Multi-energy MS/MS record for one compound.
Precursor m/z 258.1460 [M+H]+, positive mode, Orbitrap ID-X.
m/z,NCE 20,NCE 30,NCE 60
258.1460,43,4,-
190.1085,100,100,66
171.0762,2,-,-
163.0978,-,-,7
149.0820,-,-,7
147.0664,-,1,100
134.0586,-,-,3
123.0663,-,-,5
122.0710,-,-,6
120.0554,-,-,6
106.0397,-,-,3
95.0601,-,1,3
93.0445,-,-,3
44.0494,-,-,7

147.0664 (C7H7N4+) becomes the base peak at high energy, while 190.1085 (C9H12N5+) holds that role at low energy.
Question: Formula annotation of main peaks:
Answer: 190.1085 C9H12N5+; 147.0664 C7H7N4+
Question: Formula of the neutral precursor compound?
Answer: C12H15N7
Question: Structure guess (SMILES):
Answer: c12nc(C)nc(NCCn3cccn3)c1cnn2C
